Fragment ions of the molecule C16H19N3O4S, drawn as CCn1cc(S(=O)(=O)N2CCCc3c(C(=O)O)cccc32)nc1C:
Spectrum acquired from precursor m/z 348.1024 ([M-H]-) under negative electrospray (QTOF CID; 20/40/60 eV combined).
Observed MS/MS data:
#mass/charge,INTENSITY,ion
96.0320,0.10,
109.0759,0.06,C6H9N2-
131.0735,0.20,
143.9998,0.14,C4H4N2O2S-
172.0310,0.25,C6H8N2O2S-
173.0379,0.15,C6H9N2O2S-
175.0636,0.17,C10H9NO2-
276.0808,0.34,C13H14N3O2S-
348.1022,1.00,C16H18N3O4S-
Ion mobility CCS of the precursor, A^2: 182.9
